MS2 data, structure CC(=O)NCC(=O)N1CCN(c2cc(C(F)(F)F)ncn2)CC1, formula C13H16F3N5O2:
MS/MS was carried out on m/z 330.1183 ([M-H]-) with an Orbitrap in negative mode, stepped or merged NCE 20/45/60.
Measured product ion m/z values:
```
110.0063 | 0.13
111.0141 | 0.12
138.0011 | 0.17
162.0275 | 0.12
205.0695 | 0.12
231.0850 | 0.27
288.1070 | 0.22
330.1166 | 1.00
```
